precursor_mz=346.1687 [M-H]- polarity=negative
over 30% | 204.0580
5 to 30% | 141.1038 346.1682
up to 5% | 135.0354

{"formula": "C17H22FN5O2", "fragments": "204.0580 C10H7FN3O-, 141.1038 C7H13N2O-, 135.0354 C7H4FN2-", "groups": "amide; aniline nitrogen; nitrile; urea; benzene ring; piperidine; aryl fluoride", "smiles": "CC(=O)NC1CCCN(C(=O)NCCNc2cccc(F)c2C#N)C1", "instrument": "Bruker timsTOF Pro 2", "collision_energy": "20 eV", "ccs": "179.6"}
